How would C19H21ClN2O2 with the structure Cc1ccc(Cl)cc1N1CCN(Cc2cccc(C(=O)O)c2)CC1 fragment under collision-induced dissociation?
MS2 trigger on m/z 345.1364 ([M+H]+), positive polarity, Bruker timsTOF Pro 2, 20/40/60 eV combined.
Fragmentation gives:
peak_mz 77.0394; y 6 / peak_mz 79.0549; y 3 / peak_mz 91.0549; y 3 / peak_mz 107.0497; y 5 / peak_mz 118.0656; y 4 / peak_mz 135.0446; y 49 / peak_mz 152.0265; y 5 / peak_mz 153.0342; y 3 / peak_mz 168.0579; y 100 / peak_mz 209.0845; y 8 / peak_mz 210.0923; y 8 / peak_mz 345.1375; y 83
